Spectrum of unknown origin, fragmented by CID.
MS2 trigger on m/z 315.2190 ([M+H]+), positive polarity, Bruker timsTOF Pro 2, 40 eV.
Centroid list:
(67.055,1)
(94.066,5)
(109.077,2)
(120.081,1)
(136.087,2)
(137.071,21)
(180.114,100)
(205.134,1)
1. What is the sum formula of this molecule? C18H26N4O
2. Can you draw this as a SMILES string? CCN(CCNC(=O)N1CCC(C#N)CC1)c1ccccc1C
